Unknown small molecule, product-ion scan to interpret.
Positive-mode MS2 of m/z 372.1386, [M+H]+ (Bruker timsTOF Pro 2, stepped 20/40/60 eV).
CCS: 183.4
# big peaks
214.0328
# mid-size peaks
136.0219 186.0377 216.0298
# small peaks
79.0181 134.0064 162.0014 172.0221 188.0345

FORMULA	C19H21N3O3S
GROUPS	amide, secondary amine, benzene ring, morpholine, furan, thiazole
SMILES	c1cc(CNCCC(=O)N2CCOCC2)oc1-c1nc2ccccc2s1
